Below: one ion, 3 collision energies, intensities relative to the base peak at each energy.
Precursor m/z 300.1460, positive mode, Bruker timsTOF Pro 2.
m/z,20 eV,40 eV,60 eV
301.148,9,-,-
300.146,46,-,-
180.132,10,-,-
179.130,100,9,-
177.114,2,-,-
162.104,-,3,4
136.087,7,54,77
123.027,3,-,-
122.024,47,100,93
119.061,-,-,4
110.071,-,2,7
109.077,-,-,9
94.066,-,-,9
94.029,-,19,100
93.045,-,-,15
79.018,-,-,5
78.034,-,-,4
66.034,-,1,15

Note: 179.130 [C9H15N4+] is the top peak at low CE, replaced by 94.029 [C5H4NO+] once the energy is high.
1. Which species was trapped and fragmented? [M+H]+
2. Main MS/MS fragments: 179.130 C9H15N4+; 136.087 C7H10N3+; 122.024 C6H4NO2+; 94.029 C5H4NO+; 93.045 C5H5N2+; 66.034 C4H4N+
3. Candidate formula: C15H17N5O2
4. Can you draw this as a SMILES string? Cc1ccnc(N2CCN(C(=O)c3ccc(=O)[nH]c3)CC2)n1
